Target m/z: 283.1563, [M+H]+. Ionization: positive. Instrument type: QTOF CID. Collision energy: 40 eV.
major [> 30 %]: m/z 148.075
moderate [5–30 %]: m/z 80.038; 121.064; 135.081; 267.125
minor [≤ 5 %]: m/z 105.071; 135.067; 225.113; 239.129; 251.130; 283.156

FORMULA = C16H18N4O
SMILES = COc1cc(CNc2ccc3nc(C)nn3c2)ccc1C
